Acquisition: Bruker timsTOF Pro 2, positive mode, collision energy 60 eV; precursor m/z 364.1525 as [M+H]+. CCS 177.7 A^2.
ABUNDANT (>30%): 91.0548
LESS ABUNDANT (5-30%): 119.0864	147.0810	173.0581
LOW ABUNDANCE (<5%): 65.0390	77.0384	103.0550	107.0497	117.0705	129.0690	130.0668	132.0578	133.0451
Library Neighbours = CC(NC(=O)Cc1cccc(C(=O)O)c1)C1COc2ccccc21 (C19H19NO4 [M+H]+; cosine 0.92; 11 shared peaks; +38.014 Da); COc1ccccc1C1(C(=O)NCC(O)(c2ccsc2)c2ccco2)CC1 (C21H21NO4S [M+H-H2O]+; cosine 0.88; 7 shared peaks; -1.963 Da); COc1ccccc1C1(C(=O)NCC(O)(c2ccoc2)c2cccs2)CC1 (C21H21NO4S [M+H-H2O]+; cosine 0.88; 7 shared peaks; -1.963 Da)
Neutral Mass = 363.1446
Formula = C20H20F3NO2
Fragments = 173.0581 C9H8F3+, 147.0810 C10H11O+
Rdbe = 10
Groups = amide; benzene ring; trifluoromethyl
Smiles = CC1COc2ccccc2C1NC(=O)Cc1cccc(CC(F)(F)F)c1
